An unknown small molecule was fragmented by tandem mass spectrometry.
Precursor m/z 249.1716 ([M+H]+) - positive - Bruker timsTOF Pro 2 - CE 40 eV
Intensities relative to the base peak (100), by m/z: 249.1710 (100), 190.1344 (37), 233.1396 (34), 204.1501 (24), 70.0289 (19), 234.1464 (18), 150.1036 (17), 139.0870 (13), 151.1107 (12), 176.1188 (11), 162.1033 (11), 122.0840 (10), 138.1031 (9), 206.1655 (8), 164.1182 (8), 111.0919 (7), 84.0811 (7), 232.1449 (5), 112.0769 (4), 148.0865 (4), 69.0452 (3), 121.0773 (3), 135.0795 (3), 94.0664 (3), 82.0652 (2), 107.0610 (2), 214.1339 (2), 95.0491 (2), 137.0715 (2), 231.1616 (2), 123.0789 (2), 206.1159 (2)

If [M+H]+ is correct, the neutral compound is 249.1716 - 1.0073 = 248.1643 Da.
Q: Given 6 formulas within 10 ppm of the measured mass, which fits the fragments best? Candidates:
C10H21FN4O2 -2.1 ppm, 62%
C13H20N4O +2.5 ppm, 97%
C11H25N2O2P -4.2 ppm, 58%
Final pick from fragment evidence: C13H20N4O, at +2.5 ppm, RDBE 6.
Main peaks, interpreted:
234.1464 C12H18N4O+, loss of a methyl radical (CH3)
233.1396 C12H17N4O+, loss of CH4
204.1501 C12H18N3+, loss of formamide (or NH3 + CO) (CH3NO)
190.1344 C11H16N3+, loss of C2H5NO
70.0289 C3H4NO+, loss of C10H17N3
Final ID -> CC(C)c1nccc(N2CCCC(C(N)=O)C2)n1 | C13H20N4O
